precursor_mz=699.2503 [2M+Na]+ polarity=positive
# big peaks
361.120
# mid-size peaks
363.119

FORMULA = C16H22N2O4S
RDBE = 7
INSTRUMENT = Bruker timsTOF Pro 2
COLLISION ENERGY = 40 eV
CCS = 266.3
